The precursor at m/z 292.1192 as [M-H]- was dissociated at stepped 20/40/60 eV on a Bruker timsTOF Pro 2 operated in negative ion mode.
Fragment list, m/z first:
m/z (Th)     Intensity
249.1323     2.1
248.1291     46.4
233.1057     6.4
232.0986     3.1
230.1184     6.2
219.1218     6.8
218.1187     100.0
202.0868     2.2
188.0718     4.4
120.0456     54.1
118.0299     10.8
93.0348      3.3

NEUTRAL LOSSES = CO2 (carbon dioxide) to 248.1291
FORMULA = C15H19NO5
SMILES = COc1ccc(C(NC(=O)C2CCCOC2)C(=O)O)cc1
